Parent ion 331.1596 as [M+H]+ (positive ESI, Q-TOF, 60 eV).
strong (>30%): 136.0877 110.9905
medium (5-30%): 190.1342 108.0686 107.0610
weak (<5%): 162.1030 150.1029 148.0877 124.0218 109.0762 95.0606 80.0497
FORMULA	C17H22N4OS
SMILES	Cc1cc(N2CCC(N(C)C(=O)c3cccs3)CC2)nc(C)n1
